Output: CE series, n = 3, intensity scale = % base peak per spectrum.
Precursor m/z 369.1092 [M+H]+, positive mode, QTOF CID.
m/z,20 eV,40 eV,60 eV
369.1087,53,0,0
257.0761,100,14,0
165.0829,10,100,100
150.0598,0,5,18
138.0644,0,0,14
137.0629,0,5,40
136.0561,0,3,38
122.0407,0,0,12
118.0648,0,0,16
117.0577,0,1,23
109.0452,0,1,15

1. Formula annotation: C17H18F2N2O3S
2. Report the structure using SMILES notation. O=S1(=O)CCCN1c1ccc(F)c(NCCOc2ccccc2F)c1
